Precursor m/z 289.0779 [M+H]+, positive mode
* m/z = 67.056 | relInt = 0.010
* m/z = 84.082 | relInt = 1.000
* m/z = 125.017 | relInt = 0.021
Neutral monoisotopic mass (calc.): 288.0699
Formulas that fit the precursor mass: C20H13Cl (+0.2 ppm), C12H17ClN2O2S (+2.4 ppm), C10H19ClFO4P (+4.4 ppm), C21H8N2 (+6.5 ppm); 51 CHNOPSFCl formulas within 10 ppm
Molecular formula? C12H17ClN2O2S
What's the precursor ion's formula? C12H18ClN2O2S+
What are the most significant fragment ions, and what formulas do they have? 84.082 C5H10N+
Rings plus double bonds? 5
Annotated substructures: secondary amine; sulfonamide; benzene ring; piperidine; aryl chloride
Structure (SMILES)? Cc1ccc(S(=O)(=O)NC2CCCNC2)c(Cl)c1
MS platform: Bruker timsTOF Pro 2
CE: 40 eV
CCS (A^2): 163.9
